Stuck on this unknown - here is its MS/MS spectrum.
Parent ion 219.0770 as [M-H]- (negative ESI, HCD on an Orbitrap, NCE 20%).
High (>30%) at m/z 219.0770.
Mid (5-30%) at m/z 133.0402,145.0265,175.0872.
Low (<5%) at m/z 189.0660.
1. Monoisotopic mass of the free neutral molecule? 220.0848
2. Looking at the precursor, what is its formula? C11H11N2O3-
3. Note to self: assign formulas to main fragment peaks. 189.0660 C10H9N2O2-, 175.0872 C10H11N2O-, 133.0402 C7H5N2O-
4. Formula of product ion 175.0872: C10H11N2O-
5. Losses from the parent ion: CH2O (formaldehyde) to 189.0660, CO2 (carbon dioxide) to 175.0872
6. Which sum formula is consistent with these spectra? C11H12N2O3
7. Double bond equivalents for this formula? 7
8. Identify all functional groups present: carboxylic acid, lactam, pyridine
9. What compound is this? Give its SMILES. OC(=O)C1CC(=O)N(Cc2ccccn2)C1
